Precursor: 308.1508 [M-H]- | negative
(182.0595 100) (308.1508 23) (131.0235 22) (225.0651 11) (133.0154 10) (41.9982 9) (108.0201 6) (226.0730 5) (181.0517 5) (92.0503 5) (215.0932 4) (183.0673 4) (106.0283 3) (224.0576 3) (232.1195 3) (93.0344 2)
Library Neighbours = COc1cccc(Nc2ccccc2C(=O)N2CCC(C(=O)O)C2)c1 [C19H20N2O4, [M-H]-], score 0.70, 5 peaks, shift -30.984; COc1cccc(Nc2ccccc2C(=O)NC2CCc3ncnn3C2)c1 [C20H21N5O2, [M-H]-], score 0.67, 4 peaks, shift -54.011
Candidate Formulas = C9H23N7O3S (-0.8 ppm), C17H27NS2 (-1.3 ppm), C14H25F2NO2S (+2.2 ppm), C17H19N5O (-2.9 ppm), C10H24N5O4P (+4.8 ppm); 11 CHNOPSFCl formulas within 5 ppm
Formula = C17H19N5O
Fragments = 226.0730 C11H8N5O-, 225.0651 C11H7N5O-, 215.0932 C11H11N4O-, 183.0673 C10H7N4-, 182.0595 C10H6N4-, 181.0517 C10H5N4-, 133.0154 C5HN4O-, 131.0235 C5HN5-
Smiles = c1ccc(Oc2nc(NC3CCCCC3)c3[nH]cnc3n2)cc1
Instrument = Orbitrap ID-X
Collision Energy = NCE 45%
